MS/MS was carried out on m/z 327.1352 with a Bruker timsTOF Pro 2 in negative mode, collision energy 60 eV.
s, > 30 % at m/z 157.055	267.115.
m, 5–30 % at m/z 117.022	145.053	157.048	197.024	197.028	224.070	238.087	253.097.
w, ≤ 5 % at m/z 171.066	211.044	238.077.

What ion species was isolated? [M-H]-
Monoisotopic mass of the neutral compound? 328.1423
Formula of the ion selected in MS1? C18H19N2O4-
Assigned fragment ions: 267.115 C16H15N2O2-, 253.097 C15H13N2O2-, 238.087 C15H12NO2-, 238.077 C14H10N2O2-, 157.055 C10H7NO-
What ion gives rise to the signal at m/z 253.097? C15H13N2O2-
What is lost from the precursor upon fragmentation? C3H6O2 (C3H6O2 (methyl acetate or propionic acid)) to 253.097
What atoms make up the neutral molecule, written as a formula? C18H20N2O4
Rings/DBs: 10
Annotated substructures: carboxylic acid; amide; methoxy; benzene ring; pyridine; piperidine
Best-matching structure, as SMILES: C1(C(=O)O)CCN(C(=O)c2cc3cc(OC)ccc3nc2C)CC1
Identify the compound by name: 1-(6-methoxy-2-methylquinoline-3-carbonyl)piperidine-4-carboxylic acid
